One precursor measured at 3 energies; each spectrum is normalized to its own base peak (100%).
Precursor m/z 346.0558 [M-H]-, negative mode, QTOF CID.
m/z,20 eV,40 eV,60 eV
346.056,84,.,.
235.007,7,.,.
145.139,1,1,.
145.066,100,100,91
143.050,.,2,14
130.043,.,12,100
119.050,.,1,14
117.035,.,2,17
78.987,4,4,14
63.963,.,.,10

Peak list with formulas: 143.050 C10H7O-, 130.043 C9H6O-, 119.050 C8H7O-, 117.035 C8H5O-, 78.987 CH3O2S-, 63.963 O2S-
Formula: C17H14FNO4S
Translate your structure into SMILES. c12ccccc1c(CS(C)(=O)=O)c(C(=O)Nc1cccc(F)c1)o2
